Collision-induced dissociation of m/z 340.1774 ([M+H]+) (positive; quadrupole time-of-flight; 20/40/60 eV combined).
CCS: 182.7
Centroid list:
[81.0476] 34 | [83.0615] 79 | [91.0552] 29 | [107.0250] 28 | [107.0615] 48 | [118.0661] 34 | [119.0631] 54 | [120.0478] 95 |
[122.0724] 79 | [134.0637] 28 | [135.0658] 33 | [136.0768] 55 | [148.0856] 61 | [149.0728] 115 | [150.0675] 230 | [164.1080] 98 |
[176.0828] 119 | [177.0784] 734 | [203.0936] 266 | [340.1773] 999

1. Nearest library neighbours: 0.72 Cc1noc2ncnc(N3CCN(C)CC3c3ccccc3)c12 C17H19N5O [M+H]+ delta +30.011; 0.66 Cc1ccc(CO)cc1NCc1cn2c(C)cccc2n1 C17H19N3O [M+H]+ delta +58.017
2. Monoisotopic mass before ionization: 339.1695
3. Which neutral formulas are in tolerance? C15H30FNO2S2 (-0.2 ppm), C18H21N5O2 (+1.8 ppm), C11H26FN7S2 (+7.7 ppm); 33 CHNOPSFCl formulas within 10 ppm
4. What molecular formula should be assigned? C18H21N5O2
5. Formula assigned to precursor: C18H22N5O2+
6. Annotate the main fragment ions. 203.0936 C10H11N4O+; 177.0784 C8H9N4O+; 176.0828 C9H10N3O+; 164.1080 C10H14NO+; 136.0768 C8H10NO+; 118.0661 C8H8N+; 83.0615 C4H7N2+
7. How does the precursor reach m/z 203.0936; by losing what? C8H11NO
8. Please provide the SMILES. CCOc1ccccc1N1CCN(c2ncnc3onc(C)c23)CC1
